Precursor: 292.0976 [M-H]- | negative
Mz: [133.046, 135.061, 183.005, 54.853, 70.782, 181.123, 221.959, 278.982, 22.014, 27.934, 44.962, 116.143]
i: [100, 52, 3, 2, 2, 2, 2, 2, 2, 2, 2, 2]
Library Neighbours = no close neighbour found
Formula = C15H16FNO4
Fragments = 135.061 C9H8F-; 133.046 C9H6F-
Groups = carboxylic acid, amide, benzene ring, morpholine, aryl fluoride
Smiles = O=C(O)C1CN(C(=O)C2CC2c2ccc(F)cc2)CCO1
Name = 4-[2-(4-fluorophenyl)cyclopropanecarbonyl]morpholine-2-carboxylic acid
Instrument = Bruker timsTOF Pro 2
Collision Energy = 60 eV
Ccs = 167.1
